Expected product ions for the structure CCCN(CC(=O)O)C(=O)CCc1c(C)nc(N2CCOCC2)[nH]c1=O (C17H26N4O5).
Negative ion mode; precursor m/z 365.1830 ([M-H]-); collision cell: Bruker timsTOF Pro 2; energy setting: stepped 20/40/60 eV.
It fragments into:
MZ = 365.182,321.193,303.182,277.167,252.135,248.104,233.080,230.093,218.093,206.094,204.078,188.083,176.083,162.067,116.072
abundance = 9,8,3,2,3,15,2,4,2,4,3,2,2,2,100
annotation = C17H25N4O5-,C16H25N4O3-,C16H23N4O2-,C14H21N4O2-,C12H18N3O3-,C12H14N3O3-,-,C12H12N3O2-,C11H12N3O2-,C10H12N3O2-,C10H10N3O2-,C10H10N3O-,C9H10N3O-,C8H8N3O-,C5H10NO2-
Ion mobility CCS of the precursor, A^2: 193.5
